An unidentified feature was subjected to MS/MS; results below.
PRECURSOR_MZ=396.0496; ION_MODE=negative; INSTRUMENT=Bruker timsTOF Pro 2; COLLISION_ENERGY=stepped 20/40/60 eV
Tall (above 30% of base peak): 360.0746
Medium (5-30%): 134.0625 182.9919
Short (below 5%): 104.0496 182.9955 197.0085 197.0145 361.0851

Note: [M+Cl]- assumed; M = 396.0496 - 34.9694 = 361.0802 Da.
111 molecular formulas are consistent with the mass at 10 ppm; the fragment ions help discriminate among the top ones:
C10H15N7O6S -0.7 ppm, 100%
C15H15ClF3N3O2 -0.8 ppm, 100%
C18H19NO3S2 -1.2 ppm, 100%
C10H12F5N5O4 -2.1 ppm, 100%
C18H11N5O4 -2.5 ppm, 100%
Fragment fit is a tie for C15H15ClF3N3O2 and C18H11N5O4. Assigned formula C15H15ClF3N3O2 (-0.8 ppm, RDBE 8).
MS2 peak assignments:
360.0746 C15H14ClF3N3O2-, loss of hydrogen chloride (ClH)
197.0085 C6H5ClF3N2-, loss of C9H10ClNO2
104.0496 C7H6N-, loss of C8H9Cl2F3N2O2
Substructure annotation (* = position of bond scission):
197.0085 *Cn1nc(C(F)(F)F)c(Cl)c1C
104.0496 *NCc1ccccc1*
Identification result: 2-[4-chloro-5-methyl-3-(trifluoromethyl)-1H-pyrazol-1-yl]-N-{[2-(hydroxymethyl)phenyl]methyl}acetamide (C15H15ClF3N3O2) with SMILES Cc1c(Cl)c(C(F)(F)F)nn1CC(=O)NCc1ccccc1CO.
